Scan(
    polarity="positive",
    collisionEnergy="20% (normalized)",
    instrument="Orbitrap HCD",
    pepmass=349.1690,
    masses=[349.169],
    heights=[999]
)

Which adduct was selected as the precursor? [M+H]+. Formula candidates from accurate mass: C17H24N4O2S (-0.8 ppm), C25H20N2 (-2.7 ppm), C12H27F3N4S2 (-3.4 ppm); 27 CHNOPSFCl formulas within 5 ppm. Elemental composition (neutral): C17H24N4O2S.
